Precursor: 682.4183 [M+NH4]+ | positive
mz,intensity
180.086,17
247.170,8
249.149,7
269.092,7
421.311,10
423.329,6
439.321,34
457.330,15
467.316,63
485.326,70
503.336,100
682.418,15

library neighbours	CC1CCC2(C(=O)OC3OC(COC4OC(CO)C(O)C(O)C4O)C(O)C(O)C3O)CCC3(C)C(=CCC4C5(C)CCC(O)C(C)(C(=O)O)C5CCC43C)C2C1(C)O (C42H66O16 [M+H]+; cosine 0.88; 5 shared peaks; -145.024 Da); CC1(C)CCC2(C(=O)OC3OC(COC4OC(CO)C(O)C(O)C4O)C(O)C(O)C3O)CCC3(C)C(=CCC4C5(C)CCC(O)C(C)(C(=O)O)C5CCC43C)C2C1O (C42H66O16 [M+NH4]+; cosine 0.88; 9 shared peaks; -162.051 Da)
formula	C36H56O11
precursor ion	C36H60NO11+
fragments	503.336 C30H47O6+, 485.326 C30H45O5+, 467.316 C30H43O4+, 439.321 C29H43O3+, 421.311 C29H41O2+
smiles	CC1(C)CCC2(C(=O)OC3OC(CO)C(O)C(O)C3O)CCC3(C)C(=CCC4C5(C)CCC(O)C(C)(C(=O)O)C5CCC43C)C2C1O
name	Ilexhainanoside D
instrument	Orbitrap ID-X
collision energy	NCE 15
